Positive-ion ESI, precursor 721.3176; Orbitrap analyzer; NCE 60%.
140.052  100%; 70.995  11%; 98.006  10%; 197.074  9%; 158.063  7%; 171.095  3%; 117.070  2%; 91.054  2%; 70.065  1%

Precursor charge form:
[M+H]+
Monoisotopic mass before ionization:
720.3128
What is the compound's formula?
C37H48N6O5S2
Fragmentation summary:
197.074 C9H13N2OS+; 140.052 C7H10NS+; 98.006 C4H4NS+
Structure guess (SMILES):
N(C(=O)C(NC(=O)N(C)Cc1csc(C(C)C)n1)C(C)C)C(Cc1ccccc1)CC(O)C(Cc1ccccc1)NC(=O)OCc1cncs1
What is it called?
ritonavir
